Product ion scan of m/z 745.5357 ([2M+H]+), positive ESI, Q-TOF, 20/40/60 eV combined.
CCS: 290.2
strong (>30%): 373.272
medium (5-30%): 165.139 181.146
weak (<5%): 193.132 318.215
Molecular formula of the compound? C20H32N6O. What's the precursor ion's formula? C40H65N12O2+. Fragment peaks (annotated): 373.272 C20H33N6O+; 181.146 C9H17N4+; 165.139 C10H17N2+. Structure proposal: CCc1nc(C2CCN(C(=O)Cc3c(C)nn(CC(C)C)c3C)CC2)n[nH]1.
